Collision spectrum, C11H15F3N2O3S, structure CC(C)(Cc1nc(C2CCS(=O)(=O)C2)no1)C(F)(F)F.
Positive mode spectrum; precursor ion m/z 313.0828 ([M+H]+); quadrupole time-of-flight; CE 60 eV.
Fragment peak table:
#m/z	abundance	annotation
73.047	3
77.020	34	C3H3F2+
82.053	2	C4H6N2+
83.030	3	C5H4F+
85.046	100	C5H6F+
85.076	3
93.044	3	C5H5N2+
95.061	7
100.055	3
105.051	6	C5H7F2+
119.017	3	C4H7O2S+
147.091	2	C9H11N2+
221.088	3	C9H12F3N2O+
